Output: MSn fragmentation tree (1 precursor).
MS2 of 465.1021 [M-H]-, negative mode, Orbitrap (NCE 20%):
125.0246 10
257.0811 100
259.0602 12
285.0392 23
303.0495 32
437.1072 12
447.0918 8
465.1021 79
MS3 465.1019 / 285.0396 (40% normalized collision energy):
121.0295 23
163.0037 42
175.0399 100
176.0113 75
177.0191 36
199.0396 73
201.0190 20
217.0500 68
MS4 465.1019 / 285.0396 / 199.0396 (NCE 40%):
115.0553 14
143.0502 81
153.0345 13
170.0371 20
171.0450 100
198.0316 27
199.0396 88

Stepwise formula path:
C21H21O12-, minus C6H12O6 gives C15H9O6-, minus C3H2O3 gives C12H7O3-
formula	C21H22O12
class	Flavonoids / Flavonoid glycosides
smiles	O=C1c2c(O)cc(O)cc2OC(c2ccc(O)c(OC3OC(CO)C(O)C(O)C3O)c2)C1O
